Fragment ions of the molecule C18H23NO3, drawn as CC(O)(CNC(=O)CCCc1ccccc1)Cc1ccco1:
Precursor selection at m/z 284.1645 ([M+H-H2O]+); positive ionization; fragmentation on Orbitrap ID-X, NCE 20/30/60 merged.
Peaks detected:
mz,intensity,formula
284.166,19,
147.080,45,C10H11O+
138.091,18,C8H12NO+
129.070,15,C10H9+
121.065,100,C8H9O+
93.070,32,C7H9+
91.054,59,C7H7+
81.033,24,C5H5O+
